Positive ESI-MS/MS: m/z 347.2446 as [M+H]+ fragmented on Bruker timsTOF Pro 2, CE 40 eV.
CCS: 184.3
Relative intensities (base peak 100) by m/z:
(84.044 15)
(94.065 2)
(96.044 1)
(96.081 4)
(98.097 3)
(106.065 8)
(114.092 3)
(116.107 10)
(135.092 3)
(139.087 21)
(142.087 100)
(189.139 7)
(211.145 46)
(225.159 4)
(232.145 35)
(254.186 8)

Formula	C19H30N4O2
Smiles	CC1CN(C(=O)NC2CCN(CCc3ccncc3)CC2)CC(C)O1
